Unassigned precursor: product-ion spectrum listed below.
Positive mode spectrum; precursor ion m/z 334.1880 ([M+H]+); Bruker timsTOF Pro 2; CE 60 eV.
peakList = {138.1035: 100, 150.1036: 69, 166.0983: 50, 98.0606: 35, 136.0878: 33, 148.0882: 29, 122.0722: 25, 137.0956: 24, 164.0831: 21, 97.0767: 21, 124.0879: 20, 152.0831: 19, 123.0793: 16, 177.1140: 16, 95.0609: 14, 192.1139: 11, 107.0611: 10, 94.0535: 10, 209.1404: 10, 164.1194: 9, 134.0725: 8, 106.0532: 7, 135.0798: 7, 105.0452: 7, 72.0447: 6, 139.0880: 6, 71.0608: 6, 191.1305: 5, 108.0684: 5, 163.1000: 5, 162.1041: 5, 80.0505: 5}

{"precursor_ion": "C16H24N5O3+", "fragments": "166.0983 C8H12N3O+, 150.1036 C8H12N3+, 138.1035 C7H12N3+, 136.0878 C7H10N3+, 98.0606 C5H8NO+", "formula": "C16H23N5O3", "rdbe": "8", "groups": "amide, aniline nitrogen, morpholine, pyrimidine", "smiles": "CC(=O)N1CC(C(=O)N2CCOC(c3ccnc(N(C)C)n3)C2)C1", "name": "1-(3-{2-[2-(dimethylamino)pyrimidin-4-yl]morpholine-4-carbonyl}azetidin-1-yl)ethan-1-one"}
